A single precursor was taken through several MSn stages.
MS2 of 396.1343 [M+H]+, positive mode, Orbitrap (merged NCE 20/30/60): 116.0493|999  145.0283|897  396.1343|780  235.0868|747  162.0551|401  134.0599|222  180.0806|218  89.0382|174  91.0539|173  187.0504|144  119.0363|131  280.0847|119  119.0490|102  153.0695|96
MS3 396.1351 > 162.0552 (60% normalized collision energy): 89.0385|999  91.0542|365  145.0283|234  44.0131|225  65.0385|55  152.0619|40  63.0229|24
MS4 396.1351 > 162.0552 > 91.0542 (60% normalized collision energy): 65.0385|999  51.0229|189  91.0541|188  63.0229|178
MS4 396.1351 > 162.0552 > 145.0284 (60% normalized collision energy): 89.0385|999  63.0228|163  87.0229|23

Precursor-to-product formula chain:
C24H18N3O3+ -(C15H10N2O)-> C9H8NO2+ -(C2HNO2)-> C7H7+
C24H18N3O3+ -(C15H10N2O)-> C9H8NO2+ -(H3N)-> C9H5O2+
Composition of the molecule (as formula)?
C24H17N3O3
Best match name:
N'-[(E)-{4-[(2-cyanobenzyl)oxy]phenyl}methylidene]-1-benzofuran-2-carbohydrazide
Tentative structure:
N#Cc1ccccc1COc1ccc(C=NNC(=O)c2cc3ccccc3o2)cc1
